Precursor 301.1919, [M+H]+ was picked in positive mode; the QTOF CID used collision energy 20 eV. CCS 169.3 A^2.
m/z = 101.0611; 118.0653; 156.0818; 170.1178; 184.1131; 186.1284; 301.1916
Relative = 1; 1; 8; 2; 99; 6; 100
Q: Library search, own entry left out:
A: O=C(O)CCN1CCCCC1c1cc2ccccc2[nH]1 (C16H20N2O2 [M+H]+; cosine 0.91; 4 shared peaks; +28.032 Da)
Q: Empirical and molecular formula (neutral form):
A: C18H24N2O2
Q: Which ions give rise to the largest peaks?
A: 186.1284 C13H16N+, 184.1131 C13H14N+, 156.0818 C11H10N+
Q: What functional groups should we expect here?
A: carboxylic acid; tertiary amine; benzene ring; indole; piperidine
Q: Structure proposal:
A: O=C(O)CCCCN1CCCCC1c1cc2ccccc2[nH]1
